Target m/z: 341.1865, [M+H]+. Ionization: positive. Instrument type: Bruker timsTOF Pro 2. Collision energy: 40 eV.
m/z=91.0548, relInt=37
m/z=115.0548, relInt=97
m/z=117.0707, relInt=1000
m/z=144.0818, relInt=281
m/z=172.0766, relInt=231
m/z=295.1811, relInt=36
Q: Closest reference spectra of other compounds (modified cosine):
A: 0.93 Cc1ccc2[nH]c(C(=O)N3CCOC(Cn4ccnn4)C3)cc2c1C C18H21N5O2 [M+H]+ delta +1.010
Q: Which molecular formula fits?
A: C20H24N2O3
Q: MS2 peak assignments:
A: 295.1811 C19H23N2O+; 172.0766 C11H10NO+; 144.0818 C10H10N+; 117.0707 C9H9+; 91.0548 C7H7+
Q: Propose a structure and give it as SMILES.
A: Cc1ccc(-c2nc(CN3C(C(=O)O)CC4CCCCC43)co2)cc1
